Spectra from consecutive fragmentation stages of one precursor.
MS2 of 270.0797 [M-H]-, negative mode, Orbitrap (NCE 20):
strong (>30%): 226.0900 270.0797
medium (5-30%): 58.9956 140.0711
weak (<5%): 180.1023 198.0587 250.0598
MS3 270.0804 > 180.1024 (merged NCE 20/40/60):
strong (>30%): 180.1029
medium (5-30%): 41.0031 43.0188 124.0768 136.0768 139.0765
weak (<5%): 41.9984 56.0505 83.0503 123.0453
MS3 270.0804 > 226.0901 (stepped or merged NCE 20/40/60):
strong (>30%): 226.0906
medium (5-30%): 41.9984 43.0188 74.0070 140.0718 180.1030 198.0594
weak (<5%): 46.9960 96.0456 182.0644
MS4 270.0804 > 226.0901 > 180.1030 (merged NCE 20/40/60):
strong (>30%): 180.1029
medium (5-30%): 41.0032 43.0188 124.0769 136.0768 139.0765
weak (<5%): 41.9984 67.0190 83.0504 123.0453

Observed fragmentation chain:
C12H16NO4S- -(C2H2O2S)-> C10H14NO2-
C12H16NO4S- -(CO2)-> C11H16NO2S- -(CH2S)-> C10H14NO2-
Question: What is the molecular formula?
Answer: C12H17NO4S
Question: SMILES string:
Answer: N(C(=O)C1CC2CCC1O2)C1CSC(C(=O)O)C1
